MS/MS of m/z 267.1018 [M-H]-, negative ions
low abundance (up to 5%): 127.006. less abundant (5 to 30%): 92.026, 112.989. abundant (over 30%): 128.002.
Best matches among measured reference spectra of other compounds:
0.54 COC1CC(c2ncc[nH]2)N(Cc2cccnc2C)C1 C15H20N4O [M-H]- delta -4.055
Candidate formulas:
C12H17ClN4O (0.0 ppm), C11H17N4O2P (+0.6 ppm), C10H16N6OS (-5.8 ppm), C10H22ClN2O2P (-6.2 ppm), C14H17FO4 (-7.5 ppm); 23 CHNOPSFCl formulas within 10 ppm
Formula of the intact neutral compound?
C12H17ClN4O
Main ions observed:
128.002 C4H3ClN3-; 112.989 C4H2ClN2-; 92.026 C4H2N3-
Structural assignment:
CC(Nc1ncc(Cl)cn1)C(=O)NC1CCCC1
Which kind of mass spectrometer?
Bruker timsTOF Pro 2
Collision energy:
40 eV
Collision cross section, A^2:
167.1
